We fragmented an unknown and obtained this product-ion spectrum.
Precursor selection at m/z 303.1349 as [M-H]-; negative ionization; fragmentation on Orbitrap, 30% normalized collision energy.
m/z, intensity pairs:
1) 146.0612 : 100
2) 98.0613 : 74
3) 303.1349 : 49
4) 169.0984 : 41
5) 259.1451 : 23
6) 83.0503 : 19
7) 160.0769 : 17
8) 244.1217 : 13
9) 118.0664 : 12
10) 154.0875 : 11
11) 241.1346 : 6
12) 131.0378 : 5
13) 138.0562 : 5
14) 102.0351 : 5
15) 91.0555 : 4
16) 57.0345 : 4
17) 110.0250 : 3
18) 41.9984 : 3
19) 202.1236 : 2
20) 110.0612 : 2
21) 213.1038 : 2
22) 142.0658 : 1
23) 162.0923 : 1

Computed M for [M-H]-: 303.1349 + 1.0073 = 304.1422
Formula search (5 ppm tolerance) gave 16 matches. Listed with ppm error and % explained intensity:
C14H22F2N2OS +0.3 ppm, 70%
C16H20N2O4 -0.4 ppm, 100%
C9H20N8O2S -2.7 ppm, 82%
C10H21N6O3P +3.0 ppm, 98%
C9H17FN8O3 +4.6 ppm, 92%
Preferred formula C16H20N2O4 -- -0.4 ppm, RDBE 8, strongest fragment support.
With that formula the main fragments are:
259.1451 C15H19N2O2-, loss of carbon dioxide (CO2)
244.1217 C14H16N2O2-, loss of C2H3O2
169.0984 C8H13N2O2-, loss of C8H6O2
160.0769 C10H10NO-, loss of C6H9NO3
154.0875 C8H12NO2-, loss of C8H7NO2
146.0612 C9H8NO-, loss of C7H11NO3
118.0664 C8H8N-, loss of C8H11NO4
98.0613 C5H8NO-, loss of C11H11NO3
83.0503 C5H7O-, loss of C11H12N2O3
Fragment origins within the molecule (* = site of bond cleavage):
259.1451 *c1ccc(CN(C)C(=O)CN2CCCCC2=O)cc1
244.1217 *c1ccc(CN(*)C(=O)CN2CCCCC2=O)cc1
169.0984 *N(C)C(=O)CN1CCCCC1=O
160.0769 *CC(=O)N(C)Cc1ccc(*)cc1
In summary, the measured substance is CN(Cc1ccc(C(=O)O)cc1)C(=O)CN1CCCCC1=O, of composition C16H20N2O4.
